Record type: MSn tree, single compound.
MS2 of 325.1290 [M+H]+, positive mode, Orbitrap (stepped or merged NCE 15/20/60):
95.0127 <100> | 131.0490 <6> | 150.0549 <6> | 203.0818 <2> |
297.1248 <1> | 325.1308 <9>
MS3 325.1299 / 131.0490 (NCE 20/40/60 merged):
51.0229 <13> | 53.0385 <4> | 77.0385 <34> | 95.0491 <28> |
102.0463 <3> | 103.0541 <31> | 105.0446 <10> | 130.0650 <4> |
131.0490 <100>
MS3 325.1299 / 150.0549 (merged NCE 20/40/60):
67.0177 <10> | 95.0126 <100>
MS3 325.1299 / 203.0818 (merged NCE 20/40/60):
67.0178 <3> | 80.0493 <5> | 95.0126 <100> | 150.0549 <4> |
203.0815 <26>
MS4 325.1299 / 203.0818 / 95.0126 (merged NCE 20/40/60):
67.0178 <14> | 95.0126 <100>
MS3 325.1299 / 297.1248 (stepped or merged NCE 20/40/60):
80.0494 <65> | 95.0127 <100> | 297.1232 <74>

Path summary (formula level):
C17H17N4O3+, minus C9H9N3O gives C8H8NO2+
C17H17N4O3+, minus N2 gives C17H17N2O3+
Give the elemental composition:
C17H16N4O3
Deduced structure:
O=C(c1ccoc1)N1CC(n2cc(COc3ccccc3)nn2)C1
